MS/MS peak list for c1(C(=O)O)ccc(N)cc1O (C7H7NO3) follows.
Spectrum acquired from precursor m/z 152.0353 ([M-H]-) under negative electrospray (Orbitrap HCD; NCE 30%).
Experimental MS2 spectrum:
40.0188 ... 3, 66.0344 ... 8, 67.0184 ... 5, 108.0449 ... 100 "C6H6NO-", 152.0345 ... 9
